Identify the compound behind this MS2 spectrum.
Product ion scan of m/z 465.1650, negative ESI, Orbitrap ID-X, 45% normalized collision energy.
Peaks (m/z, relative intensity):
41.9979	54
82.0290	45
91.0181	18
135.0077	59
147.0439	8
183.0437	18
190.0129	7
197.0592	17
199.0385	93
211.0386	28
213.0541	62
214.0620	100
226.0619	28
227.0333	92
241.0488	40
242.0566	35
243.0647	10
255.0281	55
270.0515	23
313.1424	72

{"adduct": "[M-H]-", "formula": "C25H26N2O7", "smiles": "COc1cc(C2C(C(=O)c3ccco3)=C(O)C(=O)N2c2cc(C)on2)ccc1OCCC(C)C"}
